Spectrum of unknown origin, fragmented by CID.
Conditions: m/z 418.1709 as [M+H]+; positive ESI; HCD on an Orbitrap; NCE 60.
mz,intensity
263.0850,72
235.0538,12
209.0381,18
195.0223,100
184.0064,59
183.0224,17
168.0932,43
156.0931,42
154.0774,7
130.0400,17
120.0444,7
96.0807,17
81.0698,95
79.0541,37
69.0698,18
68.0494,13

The [M+H]+ assignment implies a neutral mass of 418.1709 - 1.0073 = 417.1636 Da.
62 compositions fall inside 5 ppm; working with C20H24FN5O2S (+0.4 ppm; RDBE 11).
Candidate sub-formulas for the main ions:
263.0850 C13H15N2O2S+, loss of C7H10FN3
209.0381 C9H9N2O2S+, loss of C11H16FN3
195.0223 C8H7N2O2S+, loss of C12H18FN3
168.0932 C8H11FN3+, loss of C12H14N2O2S
156.0931 C7H11FN3+, loss of C13H14N2O2S
130.0400 C7H4N3+, loss of C13H21FN2O2S
81.0698 C6H9+, loss of C14H16FN5O2S
79.0541 C6H7+, loss of C14H18FN5O2S
69.0698 C5H9+, loss of C15H16FN5O2S
Taken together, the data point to CCc1ncnc(N(C)CC2CCN(C3=NS(=O)(=O)c4ccccc43)CC2)c1F (C20H24FN5O2S).
